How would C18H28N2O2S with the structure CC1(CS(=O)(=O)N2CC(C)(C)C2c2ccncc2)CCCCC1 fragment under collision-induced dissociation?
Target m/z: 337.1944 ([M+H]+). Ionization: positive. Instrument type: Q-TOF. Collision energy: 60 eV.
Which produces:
#peak_mz	INTENSITY [%]	Annotation
78.034	3.5	C5H4N+
79.042	100.0	C5H5N+
80.050	48.4	C5H6N+
93.058	14.0	C6H7N+
105.045	46.4	C6H5N2+
106.066	8.9
107.061	39.9	C6H7N2+
117.058	4.4	C8H7N+
118.066	9.1	C8H8N+
119.061	10.7	C7H7N2+
119.073	3.8	C8H9N+
120.081	10.2	C8H10N+
132.081	3.1	C9H10N+
133.078	6.4
134.097	14.5	C9H12N+
144.081	3.7	C10H10N+
145.077	6.5	C9H9N2+
146.085	4.8	C9H10N2+
147.092	15.8	C9H11N2+
161.108	6.1	C10H13N2+
CCS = 189.5
